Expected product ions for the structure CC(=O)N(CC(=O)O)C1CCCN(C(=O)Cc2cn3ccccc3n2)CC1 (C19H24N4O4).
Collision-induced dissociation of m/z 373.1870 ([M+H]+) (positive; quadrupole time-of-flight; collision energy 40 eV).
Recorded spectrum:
|| mass/charge || relative abundance % ||
|| 159.0557 || 100 ||
|| 131.0607 || 72 ||
|| 98.0969 || 23 ||
|| 256.1447 || 16 ||
|| 373.1877 || 6 ||
|| 285.1715 || 4 ||
|| 173.1291 || 3 ||
|| 331.1762 || 3 ||
|| 105.0452 || 3 ||
|| 215.1389 || 2 ||
CCS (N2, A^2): 185.2
